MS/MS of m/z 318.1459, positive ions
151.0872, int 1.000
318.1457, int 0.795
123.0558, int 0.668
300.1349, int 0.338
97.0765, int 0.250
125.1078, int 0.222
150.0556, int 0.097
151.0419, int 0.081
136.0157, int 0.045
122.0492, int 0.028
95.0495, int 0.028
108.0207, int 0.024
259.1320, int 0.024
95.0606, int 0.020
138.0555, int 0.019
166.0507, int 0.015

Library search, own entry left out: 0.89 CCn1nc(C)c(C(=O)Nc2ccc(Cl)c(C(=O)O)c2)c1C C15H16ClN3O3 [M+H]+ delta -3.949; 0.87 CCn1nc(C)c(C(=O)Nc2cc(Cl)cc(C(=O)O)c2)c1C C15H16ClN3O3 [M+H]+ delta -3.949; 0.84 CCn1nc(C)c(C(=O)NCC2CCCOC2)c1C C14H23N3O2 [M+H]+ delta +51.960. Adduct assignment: [M+H]+. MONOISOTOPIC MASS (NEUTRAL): 317.1376. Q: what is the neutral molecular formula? C16H19N3O4. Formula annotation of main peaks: 300.1349 C16H18N3O3+; 151.0872 C8H11N2O+; 125.1078 C7H13N2+; 123.0558 C6H7N2O+; 97.0765 C5H9N2+. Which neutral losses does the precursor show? H2O (water) to 300.1349. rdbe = 9. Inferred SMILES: CCn1nc(C)c(C(=O)Nc2ccc(C(=O)O)c(OC)c2)c1C. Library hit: 4-(1-ethyl-3,5-dimethyl-1H-pyrazole-4-amido)-2-methoxybenzoic acid. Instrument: Bruker timsTOF Pro 2. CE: stepped 20/40/60 eV. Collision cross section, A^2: 181.6.
